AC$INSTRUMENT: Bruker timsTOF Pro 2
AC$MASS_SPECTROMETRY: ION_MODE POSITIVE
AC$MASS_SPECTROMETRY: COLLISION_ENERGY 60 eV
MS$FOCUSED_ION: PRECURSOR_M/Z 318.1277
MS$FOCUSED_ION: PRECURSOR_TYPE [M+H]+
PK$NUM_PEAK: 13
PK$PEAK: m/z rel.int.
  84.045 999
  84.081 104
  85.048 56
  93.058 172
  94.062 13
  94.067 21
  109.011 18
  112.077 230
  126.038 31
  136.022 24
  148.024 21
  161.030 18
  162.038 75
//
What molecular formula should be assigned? C16H19N3O2S. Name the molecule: N-{2-[(2-cyanoethyl)sulfanyl]phenyl}-1-ethyl-5-oxopyrrolidine-3-carboxamide. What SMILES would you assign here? N#CCCSc1ccccc1NC(=O)C1CC(=O)N(CC)C1.
